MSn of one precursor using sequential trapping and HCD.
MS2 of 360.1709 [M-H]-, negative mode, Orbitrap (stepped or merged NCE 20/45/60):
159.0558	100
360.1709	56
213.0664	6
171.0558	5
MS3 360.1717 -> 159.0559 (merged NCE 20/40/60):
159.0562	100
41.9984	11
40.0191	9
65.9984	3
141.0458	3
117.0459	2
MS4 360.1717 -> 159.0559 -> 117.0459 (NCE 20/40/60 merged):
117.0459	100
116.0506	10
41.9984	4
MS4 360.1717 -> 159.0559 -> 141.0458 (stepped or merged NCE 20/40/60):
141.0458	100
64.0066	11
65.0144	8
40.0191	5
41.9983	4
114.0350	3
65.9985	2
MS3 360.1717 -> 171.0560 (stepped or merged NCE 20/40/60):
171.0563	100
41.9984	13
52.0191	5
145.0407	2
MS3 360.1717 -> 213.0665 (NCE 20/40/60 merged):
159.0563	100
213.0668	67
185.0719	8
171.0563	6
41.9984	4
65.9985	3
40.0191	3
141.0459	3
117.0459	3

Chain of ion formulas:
C22H22N3O2- -(C13H15NO)-> C9H7N2O- -(C2H2O)-> C7H5N2-
C22H22N3O2- -(C13H15NO)-> C9H7N2O- -(H2O)-> C9H5N2-
C22H22N3O2- -(C12H15NO)-> C10H7N2O-
C22H22N3O2- -(C10H13N)-> C12H9N2O2-
Formula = C22H23N3O2
Smiles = CC1CN(C(=O)CCCc2nc3ccccc3c(=O)[nH]2)Cc2ccccc21
